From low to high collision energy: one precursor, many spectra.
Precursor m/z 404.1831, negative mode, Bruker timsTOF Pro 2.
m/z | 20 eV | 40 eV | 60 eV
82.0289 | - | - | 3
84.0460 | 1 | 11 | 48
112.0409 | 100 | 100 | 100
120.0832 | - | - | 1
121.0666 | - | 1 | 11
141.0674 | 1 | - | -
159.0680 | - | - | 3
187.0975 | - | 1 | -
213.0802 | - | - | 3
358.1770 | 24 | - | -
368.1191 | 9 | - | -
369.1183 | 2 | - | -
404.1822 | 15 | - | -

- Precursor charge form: [M+HCOO]-
- Label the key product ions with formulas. 358.1770 C19H24N3O4-, 121.0666 C8H9O-, 112.0409 C5H6NO2-, 84.0460 C4H6NO-
- Composition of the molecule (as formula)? C19H25N3O4
- Elucidated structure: CNC(=O)C1CC(=O)N(C2CN(C(=O)COc3ccc(C)cc3C)C2)C1
